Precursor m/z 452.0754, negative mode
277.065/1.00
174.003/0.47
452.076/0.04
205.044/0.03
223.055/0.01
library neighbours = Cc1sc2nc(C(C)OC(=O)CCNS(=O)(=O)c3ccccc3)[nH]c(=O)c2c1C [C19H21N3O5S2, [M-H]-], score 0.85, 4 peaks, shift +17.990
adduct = [M-H]-
formula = C19H20FN3O5S2
fragments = 277.065 C13H13N2O3S-; 205.044 C10H9N2OS-; 174.003 C6H5FNO2S-
rdbe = 11
smiles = Cc1sc2nc(C(C)OC(=O)CCNS(=O)(=O)c3ccccc3F)[nH]c(=O)c2c1C
instrument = Bruker timsTOF Pro 2
collision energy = 20 eV
ccs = 199.1
